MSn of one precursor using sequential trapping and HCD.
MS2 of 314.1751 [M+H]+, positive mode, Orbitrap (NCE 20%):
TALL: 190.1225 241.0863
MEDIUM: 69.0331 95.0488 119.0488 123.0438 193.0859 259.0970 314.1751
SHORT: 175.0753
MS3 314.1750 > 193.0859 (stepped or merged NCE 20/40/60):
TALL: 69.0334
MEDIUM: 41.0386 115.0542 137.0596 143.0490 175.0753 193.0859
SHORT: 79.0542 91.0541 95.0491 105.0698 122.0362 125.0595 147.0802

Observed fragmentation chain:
C19H24NO3+ -(C8H11N)-> C11H13O3+
formula: C19H23NO3
smiles: COc1ccccc1OCCCC(=O)Nc1ccc(C)c(C)c1
